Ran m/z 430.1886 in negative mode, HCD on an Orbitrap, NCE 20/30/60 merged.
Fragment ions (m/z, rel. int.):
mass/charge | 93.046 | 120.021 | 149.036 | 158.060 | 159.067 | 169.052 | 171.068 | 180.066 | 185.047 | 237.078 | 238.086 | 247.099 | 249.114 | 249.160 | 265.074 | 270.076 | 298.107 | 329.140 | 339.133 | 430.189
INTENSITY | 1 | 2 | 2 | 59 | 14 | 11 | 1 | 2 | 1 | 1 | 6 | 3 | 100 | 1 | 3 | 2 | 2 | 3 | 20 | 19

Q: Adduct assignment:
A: [M-H]-
Q: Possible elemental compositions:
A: C24H25N5O3 (+0.3 ppm), C24H33NO2S2 (+1.4 ppm), C19H34ClF3NO2P (-2.1 ppm), C15H31ClFN5O6 (+2.8 ppm), C15H33N3O9S (+4.9 ppm); 60 CHNOPSFCl formulas within 5 ppm
Q: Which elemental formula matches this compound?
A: C24H25N5O3
Q: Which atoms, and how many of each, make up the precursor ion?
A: C24H24N5O3-
Q: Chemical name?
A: 2-{4-BENZYL-5-METHYL-7-OXO-2-PHENYL-4H,7H-[1,2,4]TRIAZOLO[1,5-A]PYRIMIDIN-6-YL}-N-(2-METHOXYETHYL)ACETAMIDE
Q: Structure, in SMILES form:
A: c12nc(-c3ccccc3)nn1c(=O)c(CC(=O)NCCOC)c(C)n2Cc1ccccc1
